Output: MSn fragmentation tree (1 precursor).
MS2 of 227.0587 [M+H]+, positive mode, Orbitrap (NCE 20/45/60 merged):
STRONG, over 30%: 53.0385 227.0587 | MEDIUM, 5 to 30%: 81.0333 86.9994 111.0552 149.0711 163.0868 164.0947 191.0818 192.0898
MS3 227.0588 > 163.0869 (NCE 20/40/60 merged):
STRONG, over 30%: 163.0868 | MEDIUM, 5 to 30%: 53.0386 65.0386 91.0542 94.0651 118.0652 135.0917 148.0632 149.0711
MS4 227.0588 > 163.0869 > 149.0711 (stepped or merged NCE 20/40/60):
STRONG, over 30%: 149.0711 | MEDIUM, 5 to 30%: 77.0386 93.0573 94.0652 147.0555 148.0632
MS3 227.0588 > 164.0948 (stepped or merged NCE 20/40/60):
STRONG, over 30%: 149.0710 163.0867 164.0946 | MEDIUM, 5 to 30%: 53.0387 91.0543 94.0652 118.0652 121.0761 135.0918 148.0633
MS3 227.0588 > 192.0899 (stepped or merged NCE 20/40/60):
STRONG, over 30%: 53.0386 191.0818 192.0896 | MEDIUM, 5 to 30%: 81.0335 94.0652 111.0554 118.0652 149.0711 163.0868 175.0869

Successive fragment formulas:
C10H12ClN2O2+ -(CHClO)-> C9H11N2O+ -(CH2)-> C8H9N2O+
C10H12ClN2O2+ -(CClO)-> C9H12N2O+
C10H12ClN2O2+ -(Cl)-> C10H12N2O2+
1. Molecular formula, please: C10H11ClN2O2
2. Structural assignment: Cc1c(C)n2c(CCl)c(C)c(=O)n2c1=O
3. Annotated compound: Monochlorobimane
